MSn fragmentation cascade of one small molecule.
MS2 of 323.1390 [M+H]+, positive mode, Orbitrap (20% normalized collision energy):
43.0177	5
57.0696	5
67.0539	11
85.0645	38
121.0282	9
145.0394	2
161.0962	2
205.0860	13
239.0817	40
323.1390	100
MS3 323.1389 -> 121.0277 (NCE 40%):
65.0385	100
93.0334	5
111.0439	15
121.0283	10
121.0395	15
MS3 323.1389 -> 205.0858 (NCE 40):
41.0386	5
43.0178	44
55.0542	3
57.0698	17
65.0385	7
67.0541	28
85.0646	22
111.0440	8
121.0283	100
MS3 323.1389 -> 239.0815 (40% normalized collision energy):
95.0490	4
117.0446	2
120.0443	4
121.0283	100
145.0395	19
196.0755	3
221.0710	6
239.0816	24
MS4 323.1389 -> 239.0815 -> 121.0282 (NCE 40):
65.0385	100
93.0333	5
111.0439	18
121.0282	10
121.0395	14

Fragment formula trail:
C19H19N2O3+ -(C12H14N2O)-> C7H5O2+
C19H19N2O3+ -(C7H6N2)-> C12H13O3+
C19H19N2O3+ -(C5H8O)-> C14H11N2O2+ -(C7H6N2)-> C7H5O2+
Identify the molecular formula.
C19H18N2O3
Exam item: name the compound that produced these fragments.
N-(2-cyanophenyl)-4-(tetrahydro-2-furanylmethoxy)benzamide
Q: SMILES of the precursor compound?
N#Cc1ccccc1NC(=O)c1ccc(OCC2CCCO2)cc1
